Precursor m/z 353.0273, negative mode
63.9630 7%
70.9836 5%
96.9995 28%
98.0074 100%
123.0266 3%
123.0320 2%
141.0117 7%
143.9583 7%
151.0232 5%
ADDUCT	[M-H]-
FORMULA	C14H14N2O5S2
FRAGMENTS	143.9583 C4H2NOS2-; 141.0117 C5H5N2OS-; 98.0074 C4H4NS-; 96.9995 C4H3NS-; 63.9630 O2S-
SMILES	Cc1cc(C(=O)O)cc(S(=O)(=O)Nc2ccsc2C(N)=O)c1C
INSTRUMENT	Bruker timsTOF Pro 2
COLLISION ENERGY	60 eV
CCS	175.9
